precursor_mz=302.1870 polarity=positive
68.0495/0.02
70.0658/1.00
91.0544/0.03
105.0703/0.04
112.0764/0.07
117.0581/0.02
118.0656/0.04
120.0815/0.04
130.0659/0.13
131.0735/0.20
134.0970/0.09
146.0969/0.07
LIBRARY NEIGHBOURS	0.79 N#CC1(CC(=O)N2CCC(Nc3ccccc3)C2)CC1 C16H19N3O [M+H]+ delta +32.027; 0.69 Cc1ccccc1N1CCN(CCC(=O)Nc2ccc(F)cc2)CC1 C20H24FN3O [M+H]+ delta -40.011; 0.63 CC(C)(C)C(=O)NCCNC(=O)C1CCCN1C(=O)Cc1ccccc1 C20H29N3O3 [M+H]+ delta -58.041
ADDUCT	[M+H]+
FORMULA	C17H23N3O2
FRAGMENTS	134.0970 C9H12N+; 131.0735 C9H9N+; 130.0659 C9H8N+; 112.0764 C6H10NO+; 70.0658 C4H8N+
GROUPS	amide; aniline nitrogen; benzene ring; pyrrolidine
SMILES	CC(=O)N1CCCC1C(=O)N1CCN(C)c2ccccc2C1
NAME	1-[2-(1-methyl-2,3,4,5-tetrahydro-1H-1,4-benzodiazepine-4-carbonyl)pyrrolidin-1-yl]ethan-1-one
INSTRUMENT	Bruker timsTOF Pro 2
COLLISION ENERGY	60 eV
CCS	165.7
